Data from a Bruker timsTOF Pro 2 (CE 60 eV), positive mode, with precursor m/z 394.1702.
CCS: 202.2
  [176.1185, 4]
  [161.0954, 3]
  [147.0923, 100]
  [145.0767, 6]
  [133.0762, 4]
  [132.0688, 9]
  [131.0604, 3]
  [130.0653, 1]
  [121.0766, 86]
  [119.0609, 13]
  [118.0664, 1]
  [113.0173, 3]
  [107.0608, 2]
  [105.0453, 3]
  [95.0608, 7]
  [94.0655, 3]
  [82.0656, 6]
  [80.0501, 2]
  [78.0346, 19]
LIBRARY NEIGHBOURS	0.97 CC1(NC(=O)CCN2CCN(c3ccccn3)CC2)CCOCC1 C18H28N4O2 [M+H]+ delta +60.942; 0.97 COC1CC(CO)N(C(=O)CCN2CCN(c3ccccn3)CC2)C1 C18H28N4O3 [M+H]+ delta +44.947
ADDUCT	[M+H]+
NEUTRAL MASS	393.1623
CANDIDATE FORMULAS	C21H23N5OS (+1.5 ppm), C13H19F4N9O (-4.9 ppm), C14H24FN5O7 (-7.8 ppm); 102 CHNOPSFCl formulas within 10 ppm
FORMULA	C21H23N5OS
FRAGMENTS	147.0923 C9H11N2+, 121.0766 C7H9N2+, 78.0346 C5H4N+
SMILES	O=C(CN1CCN(c2ccccn2)CC1)Nc1nc(Cc2ccccc2)cs1
